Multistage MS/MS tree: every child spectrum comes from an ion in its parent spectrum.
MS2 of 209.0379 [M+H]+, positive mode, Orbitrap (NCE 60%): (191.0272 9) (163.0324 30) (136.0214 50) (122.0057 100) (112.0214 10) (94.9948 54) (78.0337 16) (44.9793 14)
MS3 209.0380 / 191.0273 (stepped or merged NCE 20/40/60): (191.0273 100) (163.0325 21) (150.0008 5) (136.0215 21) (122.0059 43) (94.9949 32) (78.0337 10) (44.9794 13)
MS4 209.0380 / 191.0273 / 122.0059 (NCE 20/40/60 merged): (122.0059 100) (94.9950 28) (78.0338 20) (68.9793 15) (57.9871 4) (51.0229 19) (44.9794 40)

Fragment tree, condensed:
C9H9N2O2S+, minus H2O gives C9H7N2OS+
{"formula": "C9H8N2O2S", "smiles": "Cc1nc(-c2c[nH]c(C(=O)O)c2)cs1"}
